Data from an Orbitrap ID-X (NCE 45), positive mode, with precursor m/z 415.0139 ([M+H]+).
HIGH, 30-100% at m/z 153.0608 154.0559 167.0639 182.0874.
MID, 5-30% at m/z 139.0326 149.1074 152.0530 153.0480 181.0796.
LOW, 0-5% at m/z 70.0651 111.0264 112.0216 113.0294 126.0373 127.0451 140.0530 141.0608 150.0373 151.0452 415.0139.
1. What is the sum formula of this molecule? C16H19BrN2O2S2
2. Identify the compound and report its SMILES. Cc1ccc(Br)c(S(=O)(=O)N(C)C2CCCc3nc(C)sc32)c1
